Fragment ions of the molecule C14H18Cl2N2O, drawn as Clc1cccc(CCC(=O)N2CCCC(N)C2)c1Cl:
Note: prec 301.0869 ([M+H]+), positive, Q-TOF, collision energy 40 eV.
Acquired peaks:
284.062 0.043 [C14H16Cl2NO+] | 172.993 0.601 [C8H7Cl2+] | 158.978 0.050 [C7H5Cl2+] | 137.016 0.167 [C8H6Cl+] | 102.047 0.045 [C8H6+] | 84.081 1.000 [C5H10N+]
